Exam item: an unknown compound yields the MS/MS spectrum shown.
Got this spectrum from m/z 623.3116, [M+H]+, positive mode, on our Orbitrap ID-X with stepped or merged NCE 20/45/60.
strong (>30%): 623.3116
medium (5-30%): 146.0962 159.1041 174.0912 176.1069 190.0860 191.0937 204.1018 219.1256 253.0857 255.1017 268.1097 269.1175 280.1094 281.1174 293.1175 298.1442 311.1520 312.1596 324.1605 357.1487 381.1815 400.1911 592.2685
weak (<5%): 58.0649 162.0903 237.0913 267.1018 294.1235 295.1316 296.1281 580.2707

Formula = C38H42N2O6
Groups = methoxy; tertiary amine; benzene ring
Name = Cycleanine
Smiles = COc1cc2c3c(c1OC)Oc1ccc(cc1)CC1c4c(cc(OC)c(OC)c4Oc4ccc(cc4)CC3N(C)CC2)CCN1C
